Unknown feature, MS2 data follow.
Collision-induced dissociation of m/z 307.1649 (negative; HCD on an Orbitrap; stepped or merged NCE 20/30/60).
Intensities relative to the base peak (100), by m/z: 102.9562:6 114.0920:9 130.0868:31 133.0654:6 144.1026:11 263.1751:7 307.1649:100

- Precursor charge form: [M-H]-
- Formula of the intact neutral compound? C16H24N2O4
- From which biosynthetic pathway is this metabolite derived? Amino acids and Peptides / Small peptides
- Compound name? Bestatin
- Canonical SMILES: c1ccccc1CC(N)C(O)C(=O)NC(CC(C)C)C(=O)O
